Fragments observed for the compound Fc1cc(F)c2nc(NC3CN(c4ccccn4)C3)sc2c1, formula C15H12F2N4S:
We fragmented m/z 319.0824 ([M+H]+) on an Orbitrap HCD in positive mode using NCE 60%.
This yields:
78.0334 6 C5H4N+
96.0439 17
106.0647 5 C7H8N+
107.0599 8 C6H7N2+
116.0491 6 C8H6N+
132.0677 10 C8H8N2+
133.0755 100 C8H9N2+
134.0596 8
185.0103 6
198.0179 10 C9H6F2NS+
225.0291 16 C10H7F2N2S+
